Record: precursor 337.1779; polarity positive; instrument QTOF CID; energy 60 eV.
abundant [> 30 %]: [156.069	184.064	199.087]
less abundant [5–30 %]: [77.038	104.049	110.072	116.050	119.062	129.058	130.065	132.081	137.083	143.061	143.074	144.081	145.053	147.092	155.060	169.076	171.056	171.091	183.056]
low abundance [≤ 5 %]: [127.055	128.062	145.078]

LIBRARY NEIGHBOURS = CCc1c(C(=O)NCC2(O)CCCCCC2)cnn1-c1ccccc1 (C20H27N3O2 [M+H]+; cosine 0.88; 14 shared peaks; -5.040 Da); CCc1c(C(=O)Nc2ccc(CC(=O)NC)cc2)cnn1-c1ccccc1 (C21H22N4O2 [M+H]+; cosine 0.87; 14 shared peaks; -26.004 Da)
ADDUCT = [M+H]+
CANDIDATE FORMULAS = C16H29ClO5 (+0.8 ppm), C18H20N6O (+2.3 ppm), C10H21F5N6O (+2.7 ppm), C17H30ClFOS (+4.9 ppm), C14H25F5O3 (-5.2 ppm); 39 CHNOPSFCl formulas within 10 ppm
FORMULA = C18H20N6O
DIAGNOSTIC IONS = 77.038 = phenyl
SMILES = CCc1c(C(=O)N2CCn3c(C)nnc3C2)cnn1-c1ccccc1
